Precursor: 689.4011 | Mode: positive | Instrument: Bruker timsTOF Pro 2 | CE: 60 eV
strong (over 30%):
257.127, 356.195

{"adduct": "[2M+Na]+", "formula": "C18H27N3O3", "smiles": "CC(C)c1[nH]ccc1C(=O)N1CCCC(O)(C(=O)N2CCCC2)C1"}
